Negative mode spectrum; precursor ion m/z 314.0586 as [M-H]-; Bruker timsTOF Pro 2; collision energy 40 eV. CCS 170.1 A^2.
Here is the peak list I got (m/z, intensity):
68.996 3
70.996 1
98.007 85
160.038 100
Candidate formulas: C13H12F3N3OS (+1.8 ppm), C18H9N3O3 (+4.7 ppm), C10H10F5N3O3 (+5.2 ppm), C13H7F2N7O (-6.8 ppm), C15H10F5NO (-7.5 ppm); 64 CHNOPSFCl formulas within 10 ppm. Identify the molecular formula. C13H12F3N3OS. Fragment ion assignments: 160.038 C7H5F3N-, 98.007 C4H4NS-, 68.996 CF3-. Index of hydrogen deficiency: 8. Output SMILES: Cc1csc(CNC(=O)c2ccc(C(F)(F)F)nc2C)n1.
